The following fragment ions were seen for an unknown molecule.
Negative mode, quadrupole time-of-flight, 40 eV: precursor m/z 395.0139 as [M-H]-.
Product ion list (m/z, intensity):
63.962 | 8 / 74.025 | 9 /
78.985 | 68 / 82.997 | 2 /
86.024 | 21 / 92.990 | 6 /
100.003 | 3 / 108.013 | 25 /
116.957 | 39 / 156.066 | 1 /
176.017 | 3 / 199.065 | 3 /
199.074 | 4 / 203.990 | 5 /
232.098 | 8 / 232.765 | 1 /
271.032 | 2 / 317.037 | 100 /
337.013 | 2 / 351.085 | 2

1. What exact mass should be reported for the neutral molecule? 396.0217
2. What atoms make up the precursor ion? C13H16ClN2O6S2-
3. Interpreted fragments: 317.037 C12H14ClN2O4S-, 116.957 C4H2ClS-, 108.013 C2H6NO2S-, 86.024 C3H4NO2-, 78.985 CH3O2S-
4. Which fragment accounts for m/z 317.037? C12H14ClN2O4S-
5. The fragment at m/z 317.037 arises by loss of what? CH2O2S
6. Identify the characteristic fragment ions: 74.025 = glycinate
7. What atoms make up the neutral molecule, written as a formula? C13H17ClN2O6S2
8. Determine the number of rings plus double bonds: 6
9. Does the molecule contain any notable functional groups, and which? carboxylic acid; amide; sulfonamide; morpholine; thiophene; aryl chloride
10. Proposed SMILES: CS(=O)(=O)N(CC(=O)O)CC1CN(C(=O)c2sccc2Cl)CCO1
11. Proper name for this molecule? 2-(N-{[4-(3-chlorothiophene-2-carbonyl)morpholin-2-yl]methyl}methanesulfonamido)acetic acid
